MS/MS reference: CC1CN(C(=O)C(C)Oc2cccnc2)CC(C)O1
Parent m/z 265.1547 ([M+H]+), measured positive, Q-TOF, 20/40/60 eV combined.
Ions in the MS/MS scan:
68.050 2 C4H6N+
78.034 2 C5H4N+
84.081 6 C5H10N+
96.045 100 C5H6NO+
98.097 4 C6H12N+
114.092 9 C6H12NO+
116.107 4 C6H14NO+
142.123 50 C8H16NO+
150.055 3 C8H8NO2+
170.118 6 C9H16NO2+
265.155 37 C14H21N2O3+
Collision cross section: 167.6
